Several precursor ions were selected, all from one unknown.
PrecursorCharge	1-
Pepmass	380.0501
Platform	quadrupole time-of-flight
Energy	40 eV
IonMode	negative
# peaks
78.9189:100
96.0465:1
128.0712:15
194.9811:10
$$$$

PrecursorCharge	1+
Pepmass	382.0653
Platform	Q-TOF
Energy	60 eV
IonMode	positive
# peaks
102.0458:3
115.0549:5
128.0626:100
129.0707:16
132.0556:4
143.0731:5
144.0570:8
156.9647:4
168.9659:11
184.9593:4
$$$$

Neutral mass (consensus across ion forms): 381.0574 from 380.0501 as [M-H]-, 381.0580 from 382.0653 as [M+H]+
Q: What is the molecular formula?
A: C17H20BrNO4
Q: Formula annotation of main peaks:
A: from the [M+H]+ precursor, 168.9659 C7H6Br+, 144.0570 C10H8O+, 143.0731 C10H9N+, 129.0707 C10H9+, 128.0626 C10H8+
Q: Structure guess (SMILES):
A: COC(C(=O)N1CC(C(=O)O)C(c2ccc(Br)cc2)C1)C1CC1
Q: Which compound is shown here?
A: rac-(3R,4S)-4-(4-bromophenyl)-1-(2-cyclopropyl-2-methoxyacetyl)pyrrolidine-3-carboxylic acid
